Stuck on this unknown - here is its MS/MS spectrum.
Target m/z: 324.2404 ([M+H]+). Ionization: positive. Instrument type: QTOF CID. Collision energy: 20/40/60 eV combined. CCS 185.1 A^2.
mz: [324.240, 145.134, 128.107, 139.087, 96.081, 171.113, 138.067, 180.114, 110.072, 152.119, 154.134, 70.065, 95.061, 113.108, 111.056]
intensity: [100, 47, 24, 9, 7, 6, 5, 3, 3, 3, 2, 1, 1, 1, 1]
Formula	C16H29N5O2
Smiles	COCCN1CCC(NC(=O)Nc2c(C)nn(C(C)C)c2C)C1
Name	1-[3,5-dimethyl-1-(propan-2-yl)-1H-pyrazol-4-yl]-3-[1-(2-methoxyethyl)pyrrolidin-3-yl]urea
